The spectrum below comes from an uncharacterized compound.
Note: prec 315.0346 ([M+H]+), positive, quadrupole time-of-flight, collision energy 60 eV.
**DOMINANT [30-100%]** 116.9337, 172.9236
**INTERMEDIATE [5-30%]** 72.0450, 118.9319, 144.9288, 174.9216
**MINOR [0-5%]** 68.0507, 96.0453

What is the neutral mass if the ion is [M+H]+? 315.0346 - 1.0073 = 314.0273 Da.
Allowing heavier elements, C12H15BrN2O3 fits at +2.3 ppm (RDBE 6).
Interpreting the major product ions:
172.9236 C5H2BrO2+, loss of C7H14N2O
144.9288 C4H2BrO+, loss of C8H14N2O2
116.9337 C3H2Br+, loss of C9H14N2O3
96.0453 C5H6NO+, loss of C7H10BrNO2
72.0450 C3H6NO+, loss of C9H10BrNO2
Structure: CN(C)C(=O)C1CCN(C(=O)c2cc(Br)co2)C1 (C12H15BrN2O3).
